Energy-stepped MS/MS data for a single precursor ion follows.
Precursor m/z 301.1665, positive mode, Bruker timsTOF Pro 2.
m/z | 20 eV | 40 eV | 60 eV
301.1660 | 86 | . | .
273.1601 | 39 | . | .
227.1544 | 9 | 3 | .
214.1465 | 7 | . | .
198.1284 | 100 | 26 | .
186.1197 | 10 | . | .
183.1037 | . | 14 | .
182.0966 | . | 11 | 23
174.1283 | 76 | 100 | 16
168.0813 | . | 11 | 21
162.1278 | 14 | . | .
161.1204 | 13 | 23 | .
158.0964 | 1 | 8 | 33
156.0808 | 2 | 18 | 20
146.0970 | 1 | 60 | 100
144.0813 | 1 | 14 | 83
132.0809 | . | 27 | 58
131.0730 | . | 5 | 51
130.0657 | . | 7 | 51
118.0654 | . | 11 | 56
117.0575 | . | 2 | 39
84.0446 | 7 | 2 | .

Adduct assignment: [M+H]+
Write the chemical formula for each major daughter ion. 174.1283 C12H16N+, 162.1278 C11H16N+, 161.1204 C11H15N+, 158.0964 C11H12N+, 156.0808 C11H10N+, 146.0970 C10H12N+, 144.0813 C10H10N+, 132.0809 C9H10N+
Formula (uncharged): C16H20N4O2
Elucidated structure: CC1CCCN(Cc2cn(CC(=O)O)nn2)c2ccccc21
